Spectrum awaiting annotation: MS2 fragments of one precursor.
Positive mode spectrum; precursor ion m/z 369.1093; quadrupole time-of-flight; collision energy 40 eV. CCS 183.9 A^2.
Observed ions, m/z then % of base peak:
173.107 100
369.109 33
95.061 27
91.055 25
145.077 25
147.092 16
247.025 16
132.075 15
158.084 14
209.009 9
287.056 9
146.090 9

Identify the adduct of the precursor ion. [M+H]+
Neutral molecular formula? C17H16ClF3N4
Proposed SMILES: C1=C(c2ccnn2C)CC2CCC1N2c1ncc(C(F)(F)F)cc1Cl
